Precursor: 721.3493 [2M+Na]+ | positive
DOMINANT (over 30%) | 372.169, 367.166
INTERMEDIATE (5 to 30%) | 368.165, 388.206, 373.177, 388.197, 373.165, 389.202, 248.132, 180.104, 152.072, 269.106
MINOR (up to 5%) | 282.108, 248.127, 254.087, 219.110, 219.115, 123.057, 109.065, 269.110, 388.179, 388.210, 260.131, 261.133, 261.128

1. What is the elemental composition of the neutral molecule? C21H23N3O2
2. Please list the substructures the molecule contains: amide, alcohol, benzene ring, piperidine, pyrimidine
3. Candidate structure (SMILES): O=C(c1cc2cccn2cn1)N1CCC(Cc2ccccc2CO)CC1
4. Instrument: Bruker timsTOF Pro 2
5. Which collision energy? 60 eV
6. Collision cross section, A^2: 272.0
